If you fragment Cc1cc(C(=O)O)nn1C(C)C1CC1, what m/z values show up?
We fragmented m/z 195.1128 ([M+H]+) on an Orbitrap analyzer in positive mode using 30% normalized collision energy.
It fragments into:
<pre>
{69.0697, 999}
{41.0386, 233}
{127.0501, 225}
{109.0395, 139}
{195.1128, 83}
{67.0540, 30}
{177.1023, 26}
</pre>
